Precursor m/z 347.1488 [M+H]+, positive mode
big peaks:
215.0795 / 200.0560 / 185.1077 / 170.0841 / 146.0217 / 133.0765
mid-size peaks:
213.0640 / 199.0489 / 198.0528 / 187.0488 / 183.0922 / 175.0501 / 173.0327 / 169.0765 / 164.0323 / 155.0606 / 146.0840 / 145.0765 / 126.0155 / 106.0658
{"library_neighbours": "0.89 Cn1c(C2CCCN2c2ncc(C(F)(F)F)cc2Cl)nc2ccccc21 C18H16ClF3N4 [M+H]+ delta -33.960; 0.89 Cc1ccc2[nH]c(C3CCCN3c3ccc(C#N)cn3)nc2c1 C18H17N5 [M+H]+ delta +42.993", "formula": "C18H17F3N4", "fragments": "215.0795 C10H10F3N2+, 170.0841 C11H10N2+, 146.0217 C6H3F3N+", "smiles": "FC(F)(F)c1ccc(N2CCCC2c2nc3cc(C)ccc3[nH]2)nc1", "name": "5-methyl-2-{1-[5-(trifluoromethyl)pyridin-2-yl]pyrrolidin-2-yl}-1H-1,3-benzodiazole", "instrument": "Bruker timsTOF Pro 2", "collision_energy": "60 eV", "ccs": "181.4"}
